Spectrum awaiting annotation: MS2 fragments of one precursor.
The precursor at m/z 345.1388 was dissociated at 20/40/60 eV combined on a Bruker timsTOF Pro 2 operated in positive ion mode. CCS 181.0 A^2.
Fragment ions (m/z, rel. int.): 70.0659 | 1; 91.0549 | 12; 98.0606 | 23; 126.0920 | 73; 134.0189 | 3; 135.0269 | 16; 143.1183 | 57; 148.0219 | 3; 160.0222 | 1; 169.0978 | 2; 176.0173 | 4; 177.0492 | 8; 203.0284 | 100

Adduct [M+H]+ -> M = 345.1388 - 1.0073 = 344.1315 Da
Against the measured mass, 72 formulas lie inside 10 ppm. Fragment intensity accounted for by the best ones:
C12H23F2N2O5P +0.8 ppm, 91%
C17H20N4O2S +2.4 ppm, 100%
C16H22ClFN2O3 +3.6 ppm, 91%
C15H22FN2O4P +4.1 ppm, 91%
Of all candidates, C17H20N4O2S explains the product ions best (+2.4 ppm, RDBE 10).
Fragment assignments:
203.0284 C10H7N2OS+, loss of C7H14N2O
177.0492 C9H9N2S+, loss of C8H12N2O2
143.1183 C7H15N2O+, loss of C10H6N2OS
126.0920 C7H12NO+, loss of C10H9N3OS
98.0606 C5H8NO+, loss of C12H13N3OS
Answer: C17H20N4O2S, c1(NC(=O)NCCCN2CCCC2=O)nc(-c2ccccc2)cs1
